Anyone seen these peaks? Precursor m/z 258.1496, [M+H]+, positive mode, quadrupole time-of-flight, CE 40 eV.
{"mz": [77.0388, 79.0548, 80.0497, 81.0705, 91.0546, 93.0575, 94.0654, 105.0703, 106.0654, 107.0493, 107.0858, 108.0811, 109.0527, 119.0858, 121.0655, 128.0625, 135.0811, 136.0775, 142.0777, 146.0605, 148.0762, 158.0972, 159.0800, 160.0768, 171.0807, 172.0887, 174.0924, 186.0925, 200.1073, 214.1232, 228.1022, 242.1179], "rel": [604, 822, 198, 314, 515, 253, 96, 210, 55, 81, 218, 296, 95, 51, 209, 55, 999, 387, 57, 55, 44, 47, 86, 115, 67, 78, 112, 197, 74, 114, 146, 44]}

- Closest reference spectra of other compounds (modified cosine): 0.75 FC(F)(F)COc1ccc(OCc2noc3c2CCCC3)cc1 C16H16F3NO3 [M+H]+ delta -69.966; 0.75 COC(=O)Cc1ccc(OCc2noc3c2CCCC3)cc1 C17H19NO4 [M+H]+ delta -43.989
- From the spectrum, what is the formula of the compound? C16H19NO2
- Annotated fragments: 136.0775 C8H10NO+, 135.0811 C9H11O+, 108.0811 C7H10N+, 93.0575 C6H7N+, 91.0546 C7H7+, 81.0705 C6H9+, 79.0548 C6H7+, 77.0388 C6H5+
- Identify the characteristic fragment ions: 77.0388 = phenyl
- Name: 3-[(3,5-dimethylphenoxy)methyl]-4,5,6,7-tetrahydro-1,2-benzoxazole
- Structure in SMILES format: Cc1cc(C)cc(OCc2noc3c2CCCC3)c1
